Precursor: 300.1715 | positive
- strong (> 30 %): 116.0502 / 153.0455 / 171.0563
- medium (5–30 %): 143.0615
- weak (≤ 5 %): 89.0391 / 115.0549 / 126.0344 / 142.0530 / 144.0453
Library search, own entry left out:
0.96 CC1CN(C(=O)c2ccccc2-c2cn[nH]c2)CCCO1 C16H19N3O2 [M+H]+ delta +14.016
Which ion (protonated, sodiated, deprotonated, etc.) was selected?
[M+H]+
Formula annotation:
C17H21N3O2
Identify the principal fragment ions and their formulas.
171.0563 C10H7N2O+; 153.0455 C10H5N2+; 144.0453 C9H6NO+; 143.0615 C9H7N2+; 116.0502 C8H6N+; 89.0391 C7H5+
Name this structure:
2-ethyl-4-[2-(1H-pyrazol-4-yl)benzoyl]-1,4-oxazepane
Top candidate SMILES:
CCC1CN(C(=O)c2ccccc2-c2cn[nH]c2)CCCO1
MS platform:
Bruker timsTOF Pro 2
Collision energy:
40 eV
CCS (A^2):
168.4
